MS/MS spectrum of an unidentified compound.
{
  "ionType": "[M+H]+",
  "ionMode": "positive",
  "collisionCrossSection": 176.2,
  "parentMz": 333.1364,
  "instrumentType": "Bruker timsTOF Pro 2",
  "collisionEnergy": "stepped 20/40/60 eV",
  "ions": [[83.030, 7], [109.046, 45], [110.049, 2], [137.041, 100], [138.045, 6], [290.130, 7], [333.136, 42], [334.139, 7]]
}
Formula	C16H17FN4O3
Groups	amide, aniline nitrogen, benzene ring, pyrrolidine, aryl fluoride
Smiles	Cc1ccc(C(=O)N2CC3COCC3(c3nnc(N)o3)C2)cc1F
Name	5-[(3aS,6aS)-5-(3-fluoro-4-methylbenzoyl)-hexahydro-1H-furo[3,4-c]pyrrol-3a-yl]-1,3,4-oxadiazol-2-amine
